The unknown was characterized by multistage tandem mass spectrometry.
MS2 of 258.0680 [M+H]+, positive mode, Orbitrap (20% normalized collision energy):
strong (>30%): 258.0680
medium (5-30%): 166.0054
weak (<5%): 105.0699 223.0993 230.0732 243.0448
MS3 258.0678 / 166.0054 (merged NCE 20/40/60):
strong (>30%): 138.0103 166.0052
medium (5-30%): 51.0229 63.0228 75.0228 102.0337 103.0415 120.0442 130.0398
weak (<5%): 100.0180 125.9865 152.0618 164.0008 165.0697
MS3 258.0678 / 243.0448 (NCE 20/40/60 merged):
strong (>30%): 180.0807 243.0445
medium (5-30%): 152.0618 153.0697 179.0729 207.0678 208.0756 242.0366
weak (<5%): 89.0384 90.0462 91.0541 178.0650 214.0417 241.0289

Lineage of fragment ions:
C15H13ClNO+, minus C7H8 gives C8H5ClNO+
C15H13ClNO+, minus CH3 gives C14H10ClNO+
What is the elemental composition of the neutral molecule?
C15H12ClNO
Elucidated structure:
Cc1ccc(C2=Nc3ccc(Cl)cc3OC2)cc1
